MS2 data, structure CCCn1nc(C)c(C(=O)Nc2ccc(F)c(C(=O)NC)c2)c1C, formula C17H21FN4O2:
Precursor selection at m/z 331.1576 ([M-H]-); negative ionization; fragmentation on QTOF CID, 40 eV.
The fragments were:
small [0-5%]:
94.0539
medium [5-30%]:
90.0352 116.0146 158.0118 167.0627 173.0360 204.1147
large [30-100%]:
95.0619 110.0414 136.0203 137.1083 232.0894 254.1302 274.1371
